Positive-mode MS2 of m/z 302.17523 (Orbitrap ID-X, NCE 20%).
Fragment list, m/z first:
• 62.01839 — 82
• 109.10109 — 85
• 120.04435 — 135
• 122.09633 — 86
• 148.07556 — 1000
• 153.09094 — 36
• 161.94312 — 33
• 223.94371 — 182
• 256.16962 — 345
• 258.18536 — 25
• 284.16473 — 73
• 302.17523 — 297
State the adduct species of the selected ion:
[M+H]+
So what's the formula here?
C18H23NO3
Propose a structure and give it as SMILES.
CCN(C(=O)C12CCC(C)(C(=O)O1)C2(C)C)c1ccccc1
